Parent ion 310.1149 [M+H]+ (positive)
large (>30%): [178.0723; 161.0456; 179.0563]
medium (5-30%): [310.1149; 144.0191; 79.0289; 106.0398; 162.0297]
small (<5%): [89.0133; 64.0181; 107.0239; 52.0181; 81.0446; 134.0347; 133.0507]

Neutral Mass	309.1073
Formula	C12H15N5O5
Precursor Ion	C12H16N5O5+
Neutral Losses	C5H8O4 (an anhydropentose) to 178.0723
Class	Nucleosides, nucleotides, and analogues > Pyrrolopyrimidine nucleosides and nucleotides
Np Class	Carbohydrates; Nucleosides; Purine nucleos(t)ides
Name	sangivamycin
Smiles	NC(=O)c1cn(C2OC(CO)C(O)C2O)c2ncnc(N)c12
Reported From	Streptomyces sparsogenes
Instrument	Orbitrap ID-X, MSn scans merged into one pseudo-MS2
Collision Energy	stepped or merged NCE 20/30/40/60
